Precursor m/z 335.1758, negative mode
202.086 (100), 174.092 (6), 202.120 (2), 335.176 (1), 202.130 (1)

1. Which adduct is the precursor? [M-H]-
2. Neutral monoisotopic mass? 336.1838
3. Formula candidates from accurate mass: C16H25ClN6 (+0.5 ppm), C21H24N2O2 (-2.1 ppm), C14H29FN4S2 (+3.9 ppm), C8H23F3N8O3 (-4.3 ppm), C15H29ClN2O4 (+4.4 ppm); 17 CHNOPSFCl formulas within 5 ppm
4. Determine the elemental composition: C21H24N2O2
5. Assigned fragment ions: 174.092 C11H12NO-
6. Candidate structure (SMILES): Cc1ccc(NC(=O)C2CC(=O)N(c3ccc(C)cc3C)C2)c(C)c1
7. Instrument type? Orbitrap ID-X
8. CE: NCE 30%
